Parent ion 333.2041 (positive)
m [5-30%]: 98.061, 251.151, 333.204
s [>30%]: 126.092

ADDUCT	[M+H]+
FORMULA	C16H24N6O2
PRECURSOR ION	C16H25N6O2+
GROUPS	amide, tertiary amine, morpholine, imidazole, pyrazole
SMILES	CCN1CCOC(CNC(=O)Cc2ccn[nH]2)C1c1nccn1C
INSTRUMENT	Bruker timsTOF Pro 2
COLLISION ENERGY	20/40/60 eV combined
CCS	175.7
